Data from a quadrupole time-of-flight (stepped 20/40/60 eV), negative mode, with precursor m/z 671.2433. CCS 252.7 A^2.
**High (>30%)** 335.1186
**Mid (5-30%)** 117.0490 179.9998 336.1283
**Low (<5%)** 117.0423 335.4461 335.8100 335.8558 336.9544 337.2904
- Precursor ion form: [2M-H]-
- Mass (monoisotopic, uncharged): 336.1256
- State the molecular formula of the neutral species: C15H20N4O3S
- Fragment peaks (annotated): 335.1186 C15H19N4O3S-
- Which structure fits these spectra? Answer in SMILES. n1cccc2c(S(=O)(=O)N3CCNC(=O)C3CC(C)C)c[nH]c12
